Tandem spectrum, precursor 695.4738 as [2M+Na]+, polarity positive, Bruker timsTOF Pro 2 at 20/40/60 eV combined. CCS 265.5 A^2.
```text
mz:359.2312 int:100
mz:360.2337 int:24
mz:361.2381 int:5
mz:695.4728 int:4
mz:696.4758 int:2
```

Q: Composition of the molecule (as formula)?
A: C19H32N2O3
Q: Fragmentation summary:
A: 359.2312 C19H32N2NaO3+
